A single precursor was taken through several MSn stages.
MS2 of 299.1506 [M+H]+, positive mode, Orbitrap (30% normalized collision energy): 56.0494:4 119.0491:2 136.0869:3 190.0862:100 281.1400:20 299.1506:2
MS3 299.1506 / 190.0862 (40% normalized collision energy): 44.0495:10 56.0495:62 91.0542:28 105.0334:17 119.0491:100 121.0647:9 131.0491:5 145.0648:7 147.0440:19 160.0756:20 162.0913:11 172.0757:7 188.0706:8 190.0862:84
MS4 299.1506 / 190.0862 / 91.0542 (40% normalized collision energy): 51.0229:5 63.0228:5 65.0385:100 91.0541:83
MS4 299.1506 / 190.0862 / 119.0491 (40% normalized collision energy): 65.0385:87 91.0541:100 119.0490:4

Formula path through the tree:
C16H19N4O2+, minus C5H7N3 gives C11H12NO2+, minus C4H5NO2 gives C7H7+
C16H19N4O2+, minus C5H7N3 gives C11H12NO2+, minus C3H5NO gives C8H7O+
1. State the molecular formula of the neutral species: C16H18N4O2
2. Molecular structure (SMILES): c12ccccc1OCC(=O)N(CCNc1ncc(C)cn1)C2
